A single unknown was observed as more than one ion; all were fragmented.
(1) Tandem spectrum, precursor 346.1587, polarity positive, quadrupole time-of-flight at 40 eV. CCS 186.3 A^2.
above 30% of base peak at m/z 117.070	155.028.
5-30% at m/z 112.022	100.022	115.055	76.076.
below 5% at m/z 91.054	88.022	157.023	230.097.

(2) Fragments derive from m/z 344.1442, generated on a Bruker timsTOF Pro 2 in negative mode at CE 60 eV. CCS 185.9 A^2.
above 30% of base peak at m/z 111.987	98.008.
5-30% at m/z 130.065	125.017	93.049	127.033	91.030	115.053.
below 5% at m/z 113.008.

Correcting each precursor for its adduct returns 345.1514 from 346.1587 as [M+H]+; 345.1515 from 344.1442 as [M-H]-.
1. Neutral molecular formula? C18H23N3O2S
2. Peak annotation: from the [M-H]- precursor, 130.065 C9H8N-, 127.033 C5H7N2S-, 125.017 C5H5N2S-, 115.053 C9H7-, 98.008 C4H4NS-
3. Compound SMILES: Cc1ncc(CNC(=O)N(CCCO)C2CCc3ccccc32)s1
